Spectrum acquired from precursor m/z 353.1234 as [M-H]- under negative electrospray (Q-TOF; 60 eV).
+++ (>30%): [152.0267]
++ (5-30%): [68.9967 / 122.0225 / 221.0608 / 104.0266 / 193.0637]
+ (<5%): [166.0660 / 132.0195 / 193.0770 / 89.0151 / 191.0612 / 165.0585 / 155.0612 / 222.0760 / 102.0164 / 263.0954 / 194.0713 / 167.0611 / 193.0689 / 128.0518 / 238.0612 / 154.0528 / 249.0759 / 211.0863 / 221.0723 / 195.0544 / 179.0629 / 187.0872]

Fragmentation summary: 152.0267 C6H3FN3O-, 68.9967 CF3-. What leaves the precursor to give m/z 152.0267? C10H13F2NO. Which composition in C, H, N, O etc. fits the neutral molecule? C16H17F3N4O2. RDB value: 9. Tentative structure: c1cc(C)c(NC(=O)c2ccnn2CC(F)(F)F)cc1C(=O)NCC.
